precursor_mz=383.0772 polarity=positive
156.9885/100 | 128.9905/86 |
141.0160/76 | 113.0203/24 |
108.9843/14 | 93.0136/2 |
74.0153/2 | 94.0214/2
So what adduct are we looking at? [M+H]+
What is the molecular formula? C18H14ClF3N2O2
Determine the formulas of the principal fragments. 113.0203 C6H3F2+, 108.9843 C6H2Cl+
What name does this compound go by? 1-(2-chloro-3-fluorobenzoyl)-4-(2,6-difluorobenzoyl)piperazine
2D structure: O=C(c1cccc(F)c1Cl)N1CCN(C(=O)c2c(F)cccc2F)CC1
Which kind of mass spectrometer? Bruker timsTOF Pro 2
CE: 60 eV
Collision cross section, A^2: 183.9
